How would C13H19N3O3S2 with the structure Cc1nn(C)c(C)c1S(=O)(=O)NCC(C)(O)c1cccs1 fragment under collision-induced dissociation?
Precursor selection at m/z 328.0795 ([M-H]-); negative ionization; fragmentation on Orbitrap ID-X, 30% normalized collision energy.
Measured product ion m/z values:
strong: 173.038 [C6H9N2O2S-] 244.075 [C9H14N3O3S-]
medium: 82.995 [C4H3S-] 188.049 [C6H10N3O2S-] 226.065 [C9H12N3O2S-]
weak: 328.079 [C13H18N3O3S2-]
